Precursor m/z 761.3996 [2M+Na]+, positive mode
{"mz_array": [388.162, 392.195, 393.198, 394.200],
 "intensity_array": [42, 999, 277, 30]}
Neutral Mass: 369.2052
Formula: C21H27N3O3
Instrument: Bruker timsTOF Pro 2
Collision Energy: 20 eV
Ccs: 267.3
